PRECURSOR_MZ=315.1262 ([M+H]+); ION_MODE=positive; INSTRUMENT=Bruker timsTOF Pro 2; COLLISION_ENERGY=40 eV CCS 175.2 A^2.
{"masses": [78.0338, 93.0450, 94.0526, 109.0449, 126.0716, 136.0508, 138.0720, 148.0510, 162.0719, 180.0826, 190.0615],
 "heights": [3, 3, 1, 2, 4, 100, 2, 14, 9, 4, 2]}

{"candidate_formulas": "C9H15FN10S (+1.1 ppm), C16H15FN4O2 (+3.2 ppm), C9H23N4O4PS (+3.7 ppm), C14H25Cl2FO2 (-8.4 ppm), C13H16F6N2 (-9.1 ppm); 47 CHNOPSFCl formulas within 10 ppm", "formula": "C16H15FN4O2", "smiles": "Cc1ccc(NC(=O)CCn2nc3ccccn3c2=O)cc1F"}
